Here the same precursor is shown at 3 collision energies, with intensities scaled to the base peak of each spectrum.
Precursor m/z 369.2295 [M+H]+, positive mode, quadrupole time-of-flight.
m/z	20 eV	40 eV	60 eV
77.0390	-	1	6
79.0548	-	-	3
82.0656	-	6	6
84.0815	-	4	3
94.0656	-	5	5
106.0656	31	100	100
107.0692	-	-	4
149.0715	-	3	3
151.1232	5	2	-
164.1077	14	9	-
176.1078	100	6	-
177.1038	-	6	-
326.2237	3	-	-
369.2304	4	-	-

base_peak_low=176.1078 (C11H14NO+); base_peak_high=106.0656 (C7H8N+)
Which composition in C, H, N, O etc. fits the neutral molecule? C21H28N4O2. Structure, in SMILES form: CC(C)C(=O)Nc1ccc(CNC(=O)N2CCC(n3cccc3)CC2)cc1.
